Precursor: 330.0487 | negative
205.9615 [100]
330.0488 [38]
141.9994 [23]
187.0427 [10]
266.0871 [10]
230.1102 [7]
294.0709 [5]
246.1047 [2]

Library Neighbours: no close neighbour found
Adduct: [M-H]-
Formula: C13H15ClFN3O2S
Fragments: 294.0709 C13H13FN3O2S-, 141.9994 C7H4ClF-
Name: 3-{[(2-chloro-4-fluorophenyl)methanesulfonyl]methyl}-5-ethyl-4-methyl-4H-1,2,4-triazole
Smiles: CCc1nnc(CS(=O)(=O)Cc2ccc(F)cc2Cl)n1C
Instrument: Bruker timsTOF Pro 2
Collision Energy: 20/40/60 eV combined
Ccs: 167.0
